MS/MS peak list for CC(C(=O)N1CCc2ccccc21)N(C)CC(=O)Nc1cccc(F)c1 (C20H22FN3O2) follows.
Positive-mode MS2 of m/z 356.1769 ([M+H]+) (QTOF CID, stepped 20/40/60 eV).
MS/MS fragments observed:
strong (>30%): 209.109 [C11H14FN2O+]
medium (5-30%): 70.065 [C4H8N+] 132.081 [C9H10N+] 138.072 217.134 [C13H17N2O+]
weak (<5%): 124.056 [C7H7FN+] 356.177 [C20H23FN3O2+]
CCS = 189.7
